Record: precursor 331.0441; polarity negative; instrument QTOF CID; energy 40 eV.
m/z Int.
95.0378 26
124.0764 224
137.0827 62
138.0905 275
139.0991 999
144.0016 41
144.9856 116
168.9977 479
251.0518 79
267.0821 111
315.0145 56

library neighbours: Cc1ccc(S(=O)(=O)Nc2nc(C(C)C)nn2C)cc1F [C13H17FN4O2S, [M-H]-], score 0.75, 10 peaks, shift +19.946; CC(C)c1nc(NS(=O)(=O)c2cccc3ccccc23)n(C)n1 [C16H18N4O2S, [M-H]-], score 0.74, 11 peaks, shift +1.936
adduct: [M-H]-
formula: C12H14ClFN4O2S
fragments: 315.0145 C11H9ClFN4O2S-; 139.0991 C6H11N4-; 137.0827 C6H9N4-
smiles: Cn1nc(C(C)C)nc1NS(=O)(=O)c1cc(F)ccc1Cl
